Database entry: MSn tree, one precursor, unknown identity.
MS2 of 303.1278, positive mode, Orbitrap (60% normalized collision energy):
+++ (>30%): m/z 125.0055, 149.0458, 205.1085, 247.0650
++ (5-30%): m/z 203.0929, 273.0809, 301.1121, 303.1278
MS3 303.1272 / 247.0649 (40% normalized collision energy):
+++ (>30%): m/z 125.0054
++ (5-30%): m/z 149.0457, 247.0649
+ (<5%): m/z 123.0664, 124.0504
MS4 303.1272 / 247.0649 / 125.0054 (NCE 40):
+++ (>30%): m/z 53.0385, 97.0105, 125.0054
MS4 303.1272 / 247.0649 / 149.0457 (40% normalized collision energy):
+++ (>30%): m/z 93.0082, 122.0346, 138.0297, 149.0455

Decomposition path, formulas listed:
C15H19N4OS+, minus C4H8 gives C11H11N4OS+, minus C5H6N4 gives C6H5OS+
C15H19N4OS+, minus C4H8 gives C11H11N4OS+, minus C5H6S gives C6H5N4O+
1. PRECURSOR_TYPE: [M+H]+
2. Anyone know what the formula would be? C15H18N4OS
3. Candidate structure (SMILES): Cc1ccsc1C(=O)Nc1cnc(N2CCCCC2)nc1
4. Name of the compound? 3-METHYL-N-[2-(PIPERIDIN-1-YL)PYRIMIDIN-5-YL]THIOPHENE-2-CARBOXAMIDE
